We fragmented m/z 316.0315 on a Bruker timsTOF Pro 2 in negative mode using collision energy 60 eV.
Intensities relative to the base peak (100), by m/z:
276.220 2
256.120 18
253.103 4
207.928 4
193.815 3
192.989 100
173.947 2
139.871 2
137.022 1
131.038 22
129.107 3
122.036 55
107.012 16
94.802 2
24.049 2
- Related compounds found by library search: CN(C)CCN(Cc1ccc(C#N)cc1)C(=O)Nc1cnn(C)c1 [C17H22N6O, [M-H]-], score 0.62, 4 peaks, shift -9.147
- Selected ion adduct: [M-H]-
- Neutral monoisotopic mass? 317.0390
- Which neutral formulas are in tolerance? C15H12ClN3OS (-0.6 ppm), C7H16ClN5O3S2 (+1.5 ppm), C13H11N5OS2 (-5.4 ppm); 69 CHNOPSFCl formulas within 10 ppm
- What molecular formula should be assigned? C15H12ClN3OS
- Can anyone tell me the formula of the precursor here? C15H11ClN3OS-
- Tentative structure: Cn1cc(NC(=O)c2ccc(-c3ccc(Cl)cc3)s2)cn1
- State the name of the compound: 5-(4-chlorophenyl)-N-(1-methyl-1H-pyrazol-4-yl)thiophene-2-carboxamide
